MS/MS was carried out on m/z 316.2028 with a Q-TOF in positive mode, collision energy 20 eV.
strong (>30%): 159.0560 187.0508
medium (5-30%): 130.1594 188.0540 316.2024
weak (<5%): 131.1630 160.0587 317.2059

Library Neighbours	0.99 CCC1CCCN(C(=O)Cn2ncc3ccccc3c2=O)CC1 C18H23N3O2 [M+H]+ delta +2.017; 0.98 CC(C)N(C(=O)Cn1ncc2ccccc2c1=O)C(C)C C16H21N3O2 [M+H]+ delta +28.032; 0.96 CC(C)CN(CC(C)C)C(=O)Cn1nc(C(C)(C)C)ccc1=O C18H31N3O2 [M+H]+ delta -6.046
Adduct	[M+H]+
Candidate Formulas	C11H25N9S (+0.5 ppm), C18H25N3O2 (+2.7 ppm), C13H26ClN7 (+5.4 ppm), C15H29N3O2S (-8.0 ppm); 18 CHNOPSFCl formulas within 10 ppm
Formula	C18H25N3O2
Groups	amide; benzene ring
Name	N,N-bis(2-methylpropyl)-2-(1-oxo-1,2-dihydrophthalazin-2-yl)acetamide
Smiles	CC(C)CN(CC(C)C)C(=O)Cn1ncc2ccccc2c1=O
